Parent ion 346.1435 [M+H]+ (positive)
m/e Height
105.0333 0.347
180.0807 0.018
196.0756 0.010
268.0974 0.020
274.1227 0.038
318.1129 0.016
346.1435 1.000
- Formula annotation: C22H19NO3
- Rings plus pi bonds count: 14
- Substructure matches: ester, amide, benzene ring
- Which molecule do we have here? ethyl 4-(benzoylanilino)benzoate
- What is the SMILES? CCOC(=O)c1ccc(N(C(=O)c2ccccc2)c2ccccc2)cc1
- MS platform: Orbitrap ID-X
- Which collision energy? NCE 20%
